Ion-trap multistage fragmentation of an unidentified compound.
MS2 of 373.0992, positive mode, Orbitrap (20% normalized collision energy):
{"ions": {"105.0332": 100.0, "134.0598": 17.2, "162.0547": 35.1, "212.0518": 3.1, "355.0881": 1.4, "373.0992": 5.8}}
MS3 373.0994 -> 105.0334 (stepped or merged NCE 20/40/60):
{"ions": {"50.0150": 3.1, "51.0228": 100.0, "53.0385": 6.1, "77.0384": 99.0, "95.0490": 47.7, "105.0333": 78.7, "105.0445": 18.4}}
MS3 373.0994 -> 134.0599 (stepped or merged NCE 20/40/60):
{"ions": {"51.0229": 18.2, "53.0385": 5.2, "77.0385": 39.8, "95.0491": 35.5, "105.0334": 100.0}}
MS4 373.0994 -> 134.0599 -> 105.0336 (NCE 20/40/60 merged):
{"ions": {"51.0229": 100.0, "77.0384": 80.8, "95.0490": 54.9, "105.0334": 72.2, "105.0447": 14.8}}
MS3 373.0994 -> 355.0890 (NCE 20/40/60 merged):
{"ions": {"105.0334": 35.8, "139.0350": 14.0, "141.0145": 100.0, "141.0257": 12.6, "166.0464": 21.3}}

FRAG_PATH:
C19H15F2N2O4+ -(C12H10F2N2O3)-> C7H5O+
C19H15F2N2O4+ -(C11H7F2NO3)-> C8H8NO+ -(CH3N)-> C7H5O+
C19H15F2N2O4+ -(H2O)-> C19H13F2N2O3+
Which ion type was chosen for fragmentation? [M+H]+. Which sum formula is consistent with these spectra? C19H14F2N2O4. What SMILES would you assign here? O=C(CNC(=O)c1ccccc1)OCc1cc(-c2ccc(F)cc2F)on1.
